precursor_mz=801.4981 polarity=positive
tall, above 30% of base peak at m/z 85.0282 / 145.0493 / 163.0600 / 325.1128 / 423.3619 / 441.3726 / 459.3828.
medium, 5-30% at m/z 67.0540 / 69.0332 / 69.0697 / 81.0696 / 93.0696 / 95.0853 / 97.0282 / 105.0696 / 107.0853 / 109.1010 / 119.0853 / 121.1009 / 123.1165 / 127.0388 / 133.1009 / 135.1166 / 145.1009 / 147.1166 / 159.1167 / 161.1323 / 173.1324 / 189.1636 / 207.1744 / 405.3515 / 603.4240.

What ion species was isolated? [M+H]+. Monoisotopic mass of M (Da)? 800.4922. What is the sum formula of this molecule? C42H72O14. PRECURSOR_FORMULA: C42H73O14+. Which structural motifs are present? alcohol, glycoside, steroid-type tetracycle. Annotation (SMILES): C1(CO)OC(OC(CCC(C)C2CCC3(C)C4CC=C5C(CCC(O)C5(C)C)C4(C)C(O)CC23C)C(C)(C)O)C(OC2OC(CO)C(O)C(O)C2O)C(O)C1O. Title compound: Mogroside II-A. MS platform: Orbitrap ID-X, MSn scans merged into one pseudo-MS2. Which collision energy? stepped or merged NCE 15/20/40/60.
